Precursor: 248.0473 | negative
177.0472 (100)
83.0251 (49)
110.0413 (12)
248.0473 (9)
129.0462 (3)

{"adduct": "[M-H]-", "formula": "C11H8FN3O3", "fragments": "110.0413 C6H5FN-; 83.0251 C3H3N2O-", "smiles": "O=C(Nc1cccc(F)c1)C(=O)Nc1ccon1", "name": "N'-(3-fluorophenyl)-N-(1,2-oxazol-3-yl)ethanediamide", "instrument": "Bruker timsTOF Pro 2", "collision_energy": "20 eV", "ccs": "151.3"}
